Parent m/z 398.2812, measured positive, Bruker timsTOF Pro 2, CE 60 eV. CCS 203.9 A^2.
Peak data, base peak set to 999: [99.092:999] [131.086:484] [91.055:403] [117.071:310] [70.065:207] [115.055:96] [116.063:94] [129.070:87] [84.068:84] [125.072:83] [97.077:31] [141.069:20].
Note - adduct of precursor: [M+H]+
What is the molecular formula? C24H35N3O2
Candidate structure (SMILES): C1CN(C(=O)CC2CC2c2ccccc2)CCN1CC(=O)NC1CCCC(C)C1
